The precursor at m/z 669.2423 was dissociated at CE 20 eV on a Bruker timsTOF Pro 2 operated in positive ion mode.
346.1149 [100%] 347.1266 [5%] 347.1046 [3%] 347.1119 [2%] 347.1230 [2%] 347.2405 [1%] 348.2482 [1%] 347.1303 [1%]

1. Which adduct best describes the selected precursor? [2M+Na]+
2. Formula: C18H17N3O3
